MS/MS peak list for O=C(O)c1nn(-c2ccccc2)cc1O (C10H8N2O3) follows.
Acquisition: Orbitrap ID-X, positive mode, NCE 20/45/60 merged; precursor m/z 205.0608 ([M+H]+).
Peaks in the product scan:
51.0227 24
53.0383 50
77.0382 142 C6H5+
95.0487 795
104.0490 601
105.0443 195
132.0440 128
187.0499 942 C10H7N2O2+
205.0605 999 C10H9N2O3+
